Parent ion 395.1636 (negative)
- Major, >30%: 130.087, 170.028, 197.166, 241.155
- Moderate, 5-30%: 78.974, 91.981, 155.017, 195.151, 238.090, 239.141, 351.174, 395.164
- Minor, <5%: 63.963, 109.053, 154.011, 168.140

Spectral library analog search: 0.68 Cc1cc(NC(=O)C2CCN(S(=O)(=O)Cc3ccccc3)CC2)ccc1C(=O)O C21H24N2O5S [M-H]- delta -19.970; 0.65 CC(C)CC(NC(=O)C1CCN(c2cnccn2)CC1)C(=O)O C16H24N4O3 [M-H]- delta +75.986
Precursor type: [M-H]-
Formula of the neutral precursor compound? C19H28N2O5S
Assign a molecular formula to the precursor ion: C19H27N2O5S-
Interpreted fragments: 197.166 C11H21N2O-, 170.028 C7H8NO2S-, 130.087 C6H12NO2-
Annotation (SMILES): CCC(C)C(NC(=O)C1CCN(S(=O)(=O)Cc2ccccc2)CC1)C(=O)O
Instrument: Bruker timsTOF Pro 2
Energy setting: 40 eV
Collision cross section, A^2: 189.6
